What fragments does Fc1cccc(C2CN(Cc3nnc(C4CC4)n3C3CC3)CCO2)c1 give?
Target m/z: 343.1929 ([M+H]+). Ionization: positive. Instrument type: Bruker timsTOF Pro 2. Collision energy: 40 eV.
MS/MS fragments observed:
(103.0548,3)
(109.0451,8) (C7H6F+)
(123.0610,8) (C8H8F+)
(135.0482,2) (C8H6FN+)
(135.0609,4) (C9H8F+)
(136.0565,7) (C8H7FN+)
(137.0766,2) (C9H10F+)
(147.0611,3) (C10H8F+)
(149.0642,2) (C9H8FN+)
(162.1029,4) (C9H12N3+)
(164.0873,52) (C10H11FN+)
(194.0981,100) (C11H13FNO+)
Collision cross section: 187.8
